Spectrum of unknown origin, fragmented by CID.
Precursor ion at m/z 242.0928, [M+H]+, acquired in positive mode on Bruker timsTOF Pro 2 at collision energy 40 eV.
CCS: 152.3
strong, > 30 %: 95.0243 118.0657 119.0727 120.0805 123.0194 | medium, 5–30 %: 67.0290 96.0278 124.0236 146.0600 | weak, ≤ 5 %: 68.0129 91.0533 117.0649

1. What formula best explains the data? C13H11N3O2
2. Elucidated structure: O=C(c1ccc(=O)[nH]n1)N1CCc2ccccc21
3. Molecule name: 6-(2,3-dihydro-1H-indole-1-carbonyl)-2,3-dihydropyridazin-3-one
